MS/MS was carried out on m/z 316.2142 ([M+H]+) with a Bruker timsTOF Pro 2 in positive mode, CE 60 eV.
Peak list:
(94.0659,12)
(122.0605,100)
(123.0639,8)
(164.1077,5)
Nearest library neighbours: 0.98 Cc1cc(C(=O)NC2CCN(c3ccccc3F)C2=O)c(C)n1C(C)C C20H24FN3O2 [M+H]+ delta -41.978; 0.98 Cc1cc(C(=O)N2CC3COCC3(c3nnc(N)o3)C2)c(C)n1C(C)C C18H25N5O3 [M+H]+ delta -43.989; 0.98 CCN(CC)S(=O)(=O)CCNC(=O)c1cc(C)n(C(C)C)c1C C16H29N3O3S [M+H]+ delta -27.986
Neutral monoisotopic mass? 315.2059
Candidate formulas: C16H30ClN3O (-2.6 ppm), C17H25N5O (+3.2 ppm), C12H25F4N5 (+7.3 ppm), C16H29NO5 (+7.5 ppm), C14H29N5OS (-7.5 ppm); 10 CHNOPSFCl formulas within 10 ppm
Which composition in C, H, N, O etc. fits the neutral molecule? C17H25N5O
Note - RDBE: 8
Canonical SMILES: Cc1cc(C(=O)NCCc2nncn2C2CC2)c(C)n1C(C)C
